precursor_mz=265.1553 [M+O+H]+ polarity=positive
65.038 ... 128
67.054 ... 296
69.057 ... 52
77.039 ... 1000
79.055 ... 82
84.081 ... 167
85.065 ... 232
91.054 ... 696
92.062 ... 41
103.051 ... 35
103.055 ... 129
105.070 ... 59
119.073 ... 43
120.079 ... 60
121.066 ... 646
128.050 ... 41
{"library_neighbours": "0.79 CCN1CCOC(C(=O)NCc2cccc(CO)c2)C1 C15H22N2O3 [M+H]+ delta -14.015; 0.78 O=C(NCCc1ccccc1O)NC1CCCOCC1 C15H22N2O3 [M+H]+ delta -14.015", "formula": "C14H20N2O2", "smiles": "COc1cccc(CC(=O)N2CCCC(N)C2)c1", "name": "1-(3-aminopiperidin-1-yl)-2-(3-methoxyphenyl)ethan-1-one", "instrument": "Bruker timsTOF Pro 2", "collision_energy": "60 eV", "ccs": "160.0"}
